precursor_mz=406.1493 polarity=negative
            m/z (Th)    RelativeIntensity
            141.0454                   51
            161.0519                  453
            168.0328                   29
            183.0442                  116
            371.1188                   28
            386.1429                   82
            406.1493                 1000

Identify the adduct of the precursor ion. [M-H]-
So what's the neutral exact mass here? 407.1558
Formulas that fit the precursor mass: C22H19F2N5O (+2.0 ppm), C21H24ClF2N3O (-2.5 ppm), C18H26N5O2PS (+5.1 ppm), C17H26FNO9 (-6.3 ppm), C20H27ClN3O2P (+8.9 ppm); 128 CHNOPSFCl formulas within 10 ppm
Candidate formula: C22H19F2N5O
Assign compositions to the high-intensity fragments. 386.1429 C22H17FN5O-, 183.0442 C10H5N3O-, 161.0519 C9H6FN2-, 141.0454 C9H5N2-
Losses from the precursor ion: FH (hydrogen fluoride) to 386.1429
Resolved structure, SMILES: c1ccc(-c2n[nH]cc2C(=O)NC(C)c2ccc(-n3cc(C)cn3)c(F)c2)c(F)c1
Instrument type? Bruker timsTOF Pro 2
Which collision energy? stepped 20/40/60 eV
Collision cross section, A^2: 204.5
